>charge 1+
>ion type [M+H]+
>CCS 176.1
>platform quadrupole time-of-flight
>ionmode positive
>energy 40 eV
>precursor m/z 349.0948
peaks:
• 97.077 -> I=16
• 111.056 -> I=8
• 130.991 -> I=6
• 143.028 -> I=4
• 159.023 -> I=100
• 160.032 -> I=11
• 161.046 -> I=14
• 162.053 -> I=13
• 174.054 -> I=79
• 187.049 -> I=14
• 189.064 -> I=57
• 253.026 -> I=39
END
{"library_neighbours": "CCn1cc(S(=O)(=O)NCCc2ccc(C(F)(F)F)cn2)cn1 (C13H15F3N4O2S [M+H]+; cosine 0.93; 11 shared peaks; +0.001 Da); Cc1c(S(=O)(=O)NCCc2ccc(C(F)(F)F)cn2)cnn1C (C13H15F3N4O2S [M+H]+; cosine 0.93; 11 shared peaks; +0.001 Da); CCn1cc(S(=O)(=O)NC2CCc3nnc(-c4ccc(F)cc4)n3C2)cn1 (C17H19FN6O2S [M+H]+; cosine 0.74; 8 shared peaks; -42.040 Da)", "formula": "C13H15F3N4O2S", "fragments": "253.026 C8H8F3N2O2S+; 189.064 C8H8F3N2+; 174.054 C8H7F3N+; 162.053 C7H7F3N+; 130.991 C3H3N2O2S+; 97.077 C5H9N2+", "smiles": "CCn1cc(S(=O)(=O)NCCc2cc(C(F)(F)F)ccn2)cn1"}
